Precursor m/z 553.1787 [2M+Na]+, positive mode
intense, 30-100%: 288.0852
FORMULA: C13H15NO5
PRECURSOR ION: C26H30N2NaO10+
FRAGMENTS: 288.0852 C13H15NNaO5+
INSTRUMENT: Bruker timsTOF Pro 2
COLLISION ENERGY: 20/40/60 eV combined
CCS: 226.8
